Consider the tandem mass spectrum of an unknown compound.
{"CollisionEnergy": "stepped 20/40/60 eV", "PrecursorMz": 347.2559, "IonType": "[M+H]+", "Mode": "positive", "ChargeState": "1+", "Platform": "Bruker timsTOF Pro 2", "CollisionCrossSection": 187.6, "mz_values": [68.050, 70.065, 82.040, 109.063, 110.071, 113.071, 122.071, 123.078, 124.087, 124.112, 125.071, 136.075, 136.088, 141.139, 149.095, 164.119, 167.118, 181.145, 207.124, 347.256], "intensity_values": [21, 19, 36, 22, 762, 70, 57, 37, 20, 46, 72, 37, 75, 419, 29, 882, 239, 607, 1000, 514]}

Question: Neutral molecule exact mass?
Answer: 346.2481
Question: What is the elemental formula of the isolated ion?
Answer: C18H31N6O+
Question: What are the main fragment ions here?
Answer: 207.124 C10H15N4O+; 181.145 C9H17N4+; 167.118 C9H15N2O+; 164.119 C9H14N3+; 141.139 C8H17N2+; 136.088 C7H10N3+; 125.071 C6H9N2O+; 110.071 C5H8N3+
Question: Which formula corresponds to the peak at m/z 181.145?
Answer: C9H17N4+
Question: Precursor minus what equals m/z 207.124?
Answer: C8H16N2
Question: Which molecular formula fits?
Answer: C18H30N6O
Question: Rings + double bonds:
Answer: 7
Question: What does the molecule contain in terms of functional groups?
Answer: tertiary amine; urea; pyrrolidine
Question: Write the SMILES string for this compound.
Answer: CC(C)C(NC(=O)NC1CCN(CC2CC2)C1)c1nnc2n1CCC2
